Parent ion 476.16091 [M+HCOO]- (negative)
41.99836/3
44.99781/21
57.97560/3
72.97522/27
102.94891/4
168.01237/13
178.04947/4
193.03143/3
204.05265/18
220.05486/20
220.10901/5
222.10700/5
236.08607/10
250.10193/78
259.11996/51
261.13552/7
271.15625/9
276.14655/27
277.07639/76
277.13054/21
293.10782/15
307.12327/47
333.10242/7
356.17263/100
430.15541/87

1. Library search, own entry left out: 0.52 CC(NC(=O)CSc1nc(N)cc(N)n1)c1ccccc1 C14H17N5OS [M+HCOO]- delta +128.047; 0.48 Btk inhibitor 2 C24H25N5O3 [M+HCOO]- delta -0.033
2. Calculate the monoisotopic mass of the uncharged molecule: 431.1627
3. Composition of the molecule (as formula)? C20H25N5O4S
4. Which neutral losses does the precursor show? CH2O2 (formic acid from the adduct) to 430.15541
5. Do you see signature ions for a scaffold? 41.99836 = cyanate
6. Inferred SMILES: Cn1c(=O)c2c(SCC(=O)NCc3ccco3)nc(CC(C)(C)C)nc2n(C)c1=O
7. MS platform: Orbitrap ID-X, MSn scans merged into one pseudo-MS2
8. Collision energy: stepped or merged NCE 15/20/40/60
